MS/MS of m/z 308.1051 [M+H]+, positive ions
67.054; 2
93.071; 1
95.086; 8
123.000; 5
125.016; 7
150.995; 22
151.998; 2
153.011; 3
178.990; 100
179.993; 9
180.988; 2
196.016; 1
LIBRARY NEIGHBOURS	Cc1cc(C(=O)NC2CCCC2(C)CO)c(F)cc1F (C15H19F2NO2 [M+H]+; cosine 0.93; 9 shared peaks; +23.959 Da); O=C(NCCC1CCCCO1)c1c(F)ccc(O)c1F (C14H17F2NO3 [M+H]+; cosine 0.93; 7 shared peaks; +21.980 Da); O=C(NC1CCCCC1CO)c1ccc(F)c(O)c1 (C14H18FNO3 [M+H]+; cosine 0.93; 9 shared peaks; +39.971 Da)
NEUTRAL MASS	307.0975
FORMULA	C16H18ClNO3
DIAGNOSTIC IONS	125.016 = chlorobenzyl
RDBE	8
GROUPS	amide, alcohol, benzene ring, furan, aryl chloride
SMILES	O=C(NCCC1(CO)CCC1)c1ccc(Cl)c2occc12
INSTRUMENT	Bruker timsTOF Pro 2
COLLISION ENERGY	40 eV
CCS	248.6
